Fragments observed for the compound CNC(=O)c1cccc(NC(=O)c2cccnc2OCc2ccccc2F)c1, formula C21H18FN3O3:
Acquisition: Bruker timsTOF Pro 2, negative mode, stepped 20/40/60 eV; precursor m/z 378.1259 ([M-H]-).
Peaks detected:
MAJOR, over 30% | 149.072 118.031 378.127
MODERATE, 5 to 30% | 228.045 180.068
MINOR, up to 5% | 175.027 92.050 121.029
